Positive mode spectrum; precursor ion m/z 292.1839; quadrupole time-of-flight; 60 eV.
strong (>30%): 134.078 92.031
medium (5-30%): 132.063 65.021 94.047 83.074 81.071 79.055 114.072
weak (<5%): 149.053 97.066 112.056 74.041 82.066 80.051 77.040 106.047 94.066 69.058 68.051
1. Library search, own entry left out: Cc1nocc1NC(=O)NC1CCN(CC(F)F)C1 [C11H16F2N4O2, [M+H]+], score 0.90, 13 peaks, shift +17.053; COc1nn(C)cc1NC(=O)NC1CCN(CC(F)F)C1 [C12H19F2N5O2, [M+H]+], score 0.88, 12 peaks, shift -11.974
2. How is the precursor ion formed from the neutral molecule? [M+H]+
3. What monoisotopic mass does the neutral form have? 291.1758
4. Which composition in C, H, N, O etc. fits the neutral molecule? C13H23F2N3O2
5. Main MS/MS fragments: 134.078 C6H10F2N+, 132.063 C6H8F2N+, 94.047 C3H6F2N+, 92.031 C3H4F2N+, 65.021 C2H3F2+
6. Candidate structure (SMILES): O=C(NCC1CCCOC1)NC1CCN(CC(F)F)C1
